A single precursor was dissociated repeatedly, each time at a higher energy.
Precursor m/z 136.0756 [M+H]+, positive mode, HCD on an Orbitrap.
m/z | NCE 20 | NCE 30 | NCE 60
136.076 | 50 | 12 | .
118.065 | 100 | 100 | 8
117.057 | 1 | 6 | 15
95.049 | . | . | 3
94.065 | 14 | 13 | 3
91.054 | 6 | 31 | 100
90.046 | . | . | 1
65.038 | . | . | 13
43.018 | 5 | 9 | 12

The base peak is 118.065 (C8H8N+) when the collision energy is low and 91.054 (C7H7+) when it is high.
formula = C8H9NO
name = 2'-Aminoacetophenone
smiles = CC(=O)c1ccccc1N
